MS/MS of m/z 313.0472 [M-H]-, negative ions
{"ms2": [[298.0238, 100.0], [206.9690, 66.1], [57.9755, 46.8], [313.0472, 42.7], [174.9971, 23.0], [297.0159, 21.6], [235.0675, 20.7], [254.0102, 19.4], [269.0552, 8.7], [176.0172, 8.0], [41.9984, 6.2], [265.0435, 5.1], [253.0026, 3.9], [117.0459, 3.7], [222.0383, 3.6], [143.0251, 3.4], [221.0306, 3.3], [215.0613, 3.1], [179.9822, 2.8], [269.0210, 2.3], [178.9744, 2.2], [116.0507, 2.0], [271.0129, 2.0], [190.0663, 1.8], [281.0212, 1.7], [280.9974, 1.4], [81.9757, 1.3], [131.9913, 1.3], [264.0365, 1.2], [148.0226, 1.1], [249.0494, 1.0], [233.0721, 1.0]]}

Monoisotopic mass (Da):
314.0548
Formulas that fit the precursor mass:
C9H15ClF4O5 (+0.2 ppm), C16H14N2OS2 (-0.9 ppm), C9H16Cl2N4O4 (-1.2 ppm), C24H7F (+4.1 ppm); 41 CHNOPSFCl formulas within 5 ppm
Which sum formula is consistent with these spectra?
C16H14N2OS2
NEUTRAL_LOSSES:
CH3 (a methyl radical) to 298.0238
Diagnostic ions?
41.9984 = cyanate
Key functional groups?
amide; thioether; benzene ring; thiazole
Please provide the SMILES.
CSc1nc2ccc(NC(=O)c3ccccc3C)cc2s1
Which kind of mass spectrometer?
Orbitrap ID-X, MSn scans merged into one pseudo-MS2
Collision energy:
merged NCE 20/30/40/60
